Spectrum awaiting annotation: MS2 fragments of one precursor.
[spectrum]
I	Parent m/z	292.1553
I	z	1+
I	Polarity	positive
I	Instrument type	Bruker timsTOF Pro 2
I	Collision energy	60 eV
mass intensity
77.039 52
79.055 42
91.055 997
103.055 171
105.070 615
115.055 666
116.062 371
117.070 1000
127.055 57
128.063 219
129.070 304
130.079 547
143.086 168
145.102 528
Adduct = [M+H]+
Fragments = 130.079 C10H10+, 117.070 C9H9+, 115.055 C9H7+, 105.070 C8H9+, 91.055 C7H7+
Formula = C16H21NO4
Groups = ester; amide; alcohol; methoxy; benzene ring
Name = methyl (2S)-3-hydroxy-2-[(2-methyl-1,2,3,4-tetrahydronaphthalen-2-yl)formamido]propanoate
Smiles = N(C(=O)C1(C)CCc2ccccc2C1)C(CO)C(=O)OC
